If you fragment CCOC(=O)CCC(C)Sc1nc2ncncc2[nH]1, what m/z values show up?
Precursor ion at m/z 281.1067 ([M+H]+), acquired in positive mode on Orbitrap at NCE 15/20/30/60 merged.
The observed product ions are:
43.0177  3 (C2H3O+) / 55.0540  70 (C4H7+) / 59.0489  15 (C3H7O+) / 83.0489  9 (C5H7O+) / 101.0595  33 (C5H9O2+) /
126.0118  5 / 129.0908  100 (C7H13O2+) / 153.0229  38 (C5H5N4S+) / 181.0542  34 (C7H9N4S+) / 281.1067  29 (C12H17N4O2S+)
